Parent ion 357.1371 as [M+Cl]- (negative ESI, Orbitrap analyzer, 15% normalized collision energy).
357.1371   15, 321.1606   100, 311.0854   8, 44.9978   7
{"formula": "C20H22N2O2", "precursor_ion": "C20H22ClN2O2-", "fragments": "321.1606 C20H21N2O2-", "groups": "amide; lactam; benzene ring", "smiles": "Cc1cccc(C)c1NC(=O)C1CC(=O)N(Cc2ccccc2)C1", "name": "1-benzyl-N-(2,6-dimethylphenyl)-5-oxopyrrolidine-3-carboxamide"}
